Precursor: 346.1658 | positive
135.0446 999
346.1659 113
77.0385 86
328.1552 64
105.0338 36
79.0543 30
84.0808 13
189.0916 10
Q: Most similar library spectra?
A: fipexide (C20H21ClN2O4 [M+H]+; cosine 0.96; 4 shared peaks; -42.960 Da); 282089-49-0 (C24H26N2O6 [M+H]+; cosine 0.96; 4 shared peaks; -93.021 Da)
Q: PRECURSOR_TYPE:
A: [M+H]+
Q: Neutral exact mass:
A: 345.1576
Q: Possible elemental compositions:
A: C13H29Cl2N3O3 (-0.2 ppm), C19H23NO5 (+2.6 ppm), C14H24ClF4N3 (-2.8 ppm), C11H27N3O7S (+4.5 ppm), C12H26ClF2N5S (+5.7 ppm); 48 CHNOPSFCl formulas within 10 ppm
Q: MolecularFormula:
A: C19H23NO5
Q: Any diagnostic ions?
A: 135.0446 = methylenedioxybenzyl or methoxybenzoyl; 77.0385 = phenyl
Q: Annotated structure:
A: O=C(O)C1CCC(C(=O)N(Cc2ccc3c(c2)OCO3)CC2CC2)C1
Q: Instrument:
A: Bruker timsTOF Pro 2
Q: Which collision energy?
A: 20/40/60 eV combined
Q: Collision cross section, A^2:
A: 182.5
